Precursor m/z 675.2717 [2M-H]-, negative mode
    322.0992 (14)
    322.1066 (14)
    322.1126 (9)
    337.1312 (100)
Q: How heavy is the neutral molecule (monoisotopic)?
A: 338.1379
Q: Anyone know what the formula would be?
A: C18H18N4O3
Q: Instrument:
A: Bruker timsTOF Pro 2
Q: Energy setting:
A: stepped 20/40/60 eV
